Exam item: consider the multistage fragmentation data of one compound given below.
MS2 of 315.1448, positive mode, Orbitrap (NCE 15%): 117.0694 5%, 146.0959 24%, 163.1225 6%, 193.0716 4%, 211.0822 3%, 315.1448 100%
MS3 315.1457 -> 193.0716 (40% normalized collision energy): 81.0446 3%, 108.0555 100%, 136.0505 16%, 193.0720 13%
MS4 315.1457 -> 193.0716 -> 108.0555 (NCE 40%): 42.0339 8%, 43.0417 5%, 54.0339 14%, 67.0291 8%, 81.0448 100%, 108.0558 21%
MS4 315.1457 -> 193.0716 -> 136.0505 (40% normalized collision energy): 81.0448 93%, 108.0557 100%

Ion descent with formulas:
C16H19N4O3+ -(C8H10O)-> C8H9N4O2+ -(C2H3NO)-> C6H6N3O+
Ionized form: [M+H]+. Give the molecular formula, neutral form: C16H18N4O3. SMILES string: Cn1c(=O)[nH]cc(C(=O)N2CC(N)C(c3ccccc3)C2)c1=O. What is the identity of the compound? 5-[(3S,4R)-3-amino-4-phenylpyrrolidine-1-carbonyl]-3-methyl-1,2,3,4-tetrahydropyrimidine-2,4-dione.
